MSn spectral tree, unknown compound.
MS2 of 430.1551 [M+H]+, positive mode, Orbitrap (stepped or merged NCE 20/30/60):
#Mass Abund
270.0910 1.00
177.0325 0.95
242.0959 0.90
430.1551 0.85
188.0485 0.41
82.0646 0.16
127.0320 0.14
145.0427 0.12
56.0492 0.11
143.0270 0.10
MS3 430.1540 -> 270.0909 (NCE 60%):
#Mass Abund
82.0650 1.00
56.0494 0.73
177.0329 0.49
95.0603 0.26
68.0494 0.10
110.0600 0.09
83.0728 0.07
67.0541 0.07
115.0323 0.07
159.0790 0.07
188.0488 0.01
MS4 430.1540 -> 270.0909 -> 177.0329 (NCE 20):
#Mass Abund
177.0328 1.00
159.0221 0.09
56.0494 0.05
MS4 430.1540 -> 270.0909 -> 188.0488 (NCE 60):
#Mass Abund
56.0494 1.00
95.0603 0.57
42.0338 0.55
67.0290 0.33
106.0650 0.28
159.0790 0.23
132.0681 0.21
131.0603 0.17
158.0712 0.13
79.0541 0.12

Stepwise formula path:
C20H24N5O4S+ -(C9H8N2O)-> C11H16N3O3S+ -(C5H6O)-> C6H10N3O2S+
Q: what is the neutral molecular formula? C20H23N5O4S. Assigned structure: CCn1cnc(S(=O)(=O)N2CCC(C(=O)Nc3cccc(-c4ccno4)c3)CC2)c1. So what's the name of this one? 1-[(1-ETHYL-1H-IMIDAZOL-4-YL)SULFONYL]-N-[3-(1,2-OXAZOL-5-YL)PHENYL]PIPERIDINE-4-CARBOXAMIDE.
